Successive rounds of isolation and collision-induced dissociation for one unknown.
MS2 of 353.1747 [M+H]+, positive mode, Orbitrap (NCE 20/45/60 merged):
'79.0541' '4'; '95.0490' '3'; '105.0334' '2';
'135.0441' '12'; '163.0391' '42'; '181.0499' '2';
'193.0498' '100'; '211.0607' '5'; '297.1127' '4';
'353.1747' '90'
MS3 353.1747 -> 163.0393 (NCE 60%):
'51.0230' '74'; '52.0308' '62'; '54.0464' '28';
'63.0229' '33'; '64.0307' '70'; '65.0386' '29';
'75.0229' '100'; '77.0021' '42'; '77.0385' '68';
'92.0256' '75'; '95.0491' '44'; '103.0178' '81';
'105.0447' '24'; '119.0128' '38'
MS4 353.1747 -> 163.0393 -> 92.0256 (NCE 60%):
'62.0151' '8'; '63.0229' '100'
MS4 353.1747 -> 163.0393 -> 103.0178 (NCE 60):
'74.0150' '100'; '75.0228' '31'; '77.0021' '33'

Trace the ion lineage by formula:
C22H25O4+ -(C13H18O)-> C9H7O3+ -(C2H4O2)-> C7H3O+
Best-fit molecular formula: C22H24O4
Natural-product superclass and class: Shikimates and Phenylpropanoids / Flavonoids / Flavanones
Compound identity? candidone
Best-matching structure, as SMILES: COc1cc(OC)c2c(c1CC=C(C)C)OC(c1ccccc1)CC2=O
